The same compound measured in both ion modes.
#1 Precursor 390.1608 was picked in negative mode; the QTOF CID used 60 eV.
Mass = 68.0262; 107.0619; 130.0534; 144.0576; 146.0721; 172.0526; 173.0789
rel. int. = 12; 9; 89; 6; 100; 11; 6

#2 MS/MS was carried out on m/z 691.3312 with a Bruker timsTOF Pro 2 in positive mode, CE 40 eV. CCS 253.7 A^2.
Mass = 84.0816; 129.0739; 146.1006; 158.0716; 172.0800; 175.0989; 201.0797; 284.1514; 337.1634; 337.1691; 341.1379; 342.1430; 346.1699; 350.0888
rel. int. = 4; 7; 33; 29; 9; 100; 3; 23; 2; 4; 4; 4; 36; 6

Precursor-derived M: 345.1626 from 390.1608 as [M+HCOO]-; 345.1620 from 691.3312 as [2M+H]+.
Question: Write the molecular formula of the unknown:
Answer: C17H23N5OS
Question: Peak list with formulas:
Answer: from the [M+HCOO]- precursor, 146.0721 C8H8N3-, 144.0576 C8H6N3-, 130.0534 C8H6N2-, 107.0619 C6H7N2-, 68.0262 C2H2N3-
Question: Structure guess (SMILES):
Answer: CCSC1CCC(NC(=O)NCc2cccc(-n3cncn3)c2)C1
